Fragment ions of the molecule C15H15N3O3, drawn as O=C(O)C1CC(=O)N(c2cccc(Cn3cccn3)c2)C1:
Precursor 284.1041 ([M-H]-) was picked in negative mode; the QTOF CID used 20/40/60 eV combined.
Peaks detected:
284.105 0.45
254.096 0.13
240.114 1.00
198.067 0.18
172.088 0.10
99.009 0.51
67.030 0.02
Collision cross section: 176.6
